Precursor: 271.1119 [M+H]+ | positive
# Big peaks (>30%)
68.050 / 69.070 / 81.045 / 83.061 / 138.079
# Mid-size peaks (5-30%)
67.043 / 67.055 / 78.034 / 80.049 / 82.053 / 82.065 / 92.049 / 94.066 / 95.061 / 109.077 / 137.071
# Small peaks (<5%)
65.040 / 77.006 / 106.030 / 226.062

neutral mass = 270.1038
formula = C12H18N2O3S
rdbe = 5
groups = sulfone
smiles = CC(c1nc(C2CC2)no1)S(=O)(=O)C1CCCC1
name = 5-[1-(cyclopentanesulfonyl)ethyl]-3-cyclopropyl-1,2,4-oxadiazole
instrument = Bruker timsTOF Pro 2
collision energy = 60 eV
ccs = 160.3
